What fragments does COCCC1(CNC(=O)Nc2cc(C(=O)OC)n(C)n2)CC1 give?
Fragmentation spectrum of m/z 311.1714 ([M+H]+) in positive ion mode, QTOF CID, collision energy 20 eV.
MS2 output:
data <- data.frame(mz = c(98.0971, 113.0968, 130.1233, 156.0775, 182.0566, 199.0831, 279.1456, 311.1718),
  intensity = c(51, 10, 11, 100, 56, 72, 27, 12))
